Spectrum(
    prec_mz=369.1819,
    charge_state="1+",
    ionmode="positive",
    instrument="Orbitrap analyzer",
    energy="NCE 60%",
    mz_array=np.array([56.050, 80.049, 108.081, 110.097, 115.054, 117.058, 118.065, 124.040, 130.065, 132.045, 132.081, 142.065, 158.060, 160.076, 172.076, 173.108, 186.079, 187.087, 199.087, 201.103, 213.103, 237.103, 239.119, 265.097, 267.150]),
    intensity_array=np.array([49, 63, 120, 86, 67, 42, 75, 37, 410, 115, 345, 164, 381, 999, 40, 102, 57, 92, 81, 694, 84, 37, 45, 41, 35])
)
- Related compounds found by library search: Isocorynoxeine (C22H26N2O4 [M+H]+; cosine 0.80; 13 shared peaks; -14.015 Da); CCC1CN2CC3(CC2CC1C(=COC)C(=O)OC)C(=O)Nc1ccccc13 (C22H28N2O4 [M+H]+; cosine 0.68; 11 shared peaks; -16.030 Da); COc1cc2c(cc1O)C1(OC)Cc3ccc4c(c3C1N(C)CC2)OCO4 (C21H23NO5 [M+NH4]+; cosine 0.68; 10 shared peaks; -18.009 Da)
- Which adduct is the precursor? [M+H]+
- So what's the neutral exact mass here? 368.1736
- What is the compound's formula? C21H24N2O4
- Which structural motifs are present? ester; lactam; methoxy; tertiary amine; benzene ring; piperidine; pyrrolidine
- Which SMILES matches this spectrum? COC(=O)C1=COC(C)C2CN3CCC4(C(=O)Nc5ccccc54)C3CC12
- Identify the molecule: Uncarine A
- Literature-reported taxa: Uncaria tomentosa, Mitragyna speciosa, Mitragyna parvifolia, among others
